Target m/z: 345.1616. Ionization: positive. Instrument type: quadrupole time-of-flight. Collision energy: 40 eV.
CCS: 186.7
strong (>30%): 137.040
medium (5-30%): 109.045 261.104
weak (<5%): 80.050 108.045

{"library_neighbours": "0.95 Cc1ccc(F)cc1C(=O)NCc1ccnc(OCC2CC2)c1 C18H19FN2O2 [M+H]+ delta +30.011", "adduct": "[M+H]+", "candidate_formulas": "C19H21FN2O3 (+2.0 ppm), C17H21ClN6 (+7.8 ppm), C12H26F2N4OS2 (+7.9 ppm); 64 CHNOPSFCl formulas within 10 ppm", "formula": "C19H21FN2O3", "diagnostic_ions": "109.045 = fluorobenzyl", "smiles": "O1CCC(Oc2cc(CNC(=O)c3ccc(C)c(F)c3)ccn2)CC1"}
